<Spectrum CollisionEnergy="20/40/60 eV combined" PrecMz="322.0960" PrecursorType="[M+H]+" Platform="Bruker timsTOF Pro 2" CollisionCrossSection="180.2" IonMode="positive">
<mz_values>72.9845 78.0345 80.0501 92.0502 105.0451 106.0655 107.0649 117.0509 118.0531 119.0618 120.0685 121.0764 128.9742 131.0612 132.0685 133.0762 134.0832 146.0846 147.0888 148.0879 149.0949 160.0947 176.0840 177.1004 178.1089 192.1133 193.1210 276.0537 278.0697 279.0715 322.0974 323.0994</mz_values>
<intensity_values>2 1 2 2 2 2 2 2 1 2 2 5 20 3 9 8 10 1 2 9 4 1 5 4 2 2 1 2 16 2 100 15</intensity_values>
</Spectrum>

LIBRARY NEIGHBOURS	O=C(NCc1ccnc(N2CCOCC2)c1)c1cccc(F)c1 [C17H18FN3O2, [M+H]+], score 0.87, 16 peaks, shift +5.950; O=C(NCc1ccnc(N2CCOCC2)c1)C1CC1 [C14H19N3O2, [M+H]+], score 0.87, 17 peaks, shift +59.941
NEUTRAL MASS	321.0880
FORMULA	C15H16ClN3O3
PRECURSOR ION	C15H17ClN3O3+
SMILES	O=C(NCc1ccnc(N2CCOCC2)c1)c1ccc(Cl)o1
NAME	5-chloro-N-{[2-(morpholin-4-yl)pyridin-4-yl]methyl}furan-2-carboxamide
